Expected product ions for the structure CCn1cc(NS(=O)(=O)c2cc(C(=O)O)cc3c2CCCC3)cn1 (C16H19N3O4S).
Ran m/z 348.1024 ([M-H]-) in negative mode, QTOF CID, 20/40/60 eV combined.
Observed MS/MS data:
mz,intensity
63.963,11
81.033,5
110.073,21
174.034,70
174.070,2
194.041,5
195.048,18
304.113,3
348.103,100
CCS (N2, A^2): 180.4
